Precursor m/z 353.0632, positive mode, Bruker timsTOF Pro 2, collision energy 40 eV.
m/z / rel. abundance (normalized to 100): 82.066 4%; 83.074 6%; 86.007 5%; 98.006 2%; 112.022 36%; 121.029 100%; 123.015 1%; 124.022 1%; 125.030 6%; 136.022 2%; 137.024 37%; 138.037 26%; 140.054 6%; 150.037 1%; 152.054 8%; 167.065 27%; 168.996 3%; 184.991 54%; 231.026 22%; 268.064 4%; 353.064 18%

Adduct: [M+H]+
Candidate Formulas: C15H16N2O4S2 (+2.2 ppm), C14H12N2O9 (+4.7 ppm), C11H20Cl2F2N2O2S (-8.9 ppm); 142 CHNOPSFCl formulas within 10 ppm
Formula: C15H16N2O4S2
Smiles: O1COc2ccc(S(=O)(=O)N3CCCC(c4nccs4)C3)cc21
Name: 1-(1,3-dioxaindane-5-sulfonyl)-3-(1,3-thiazol-2-yl)piperidine
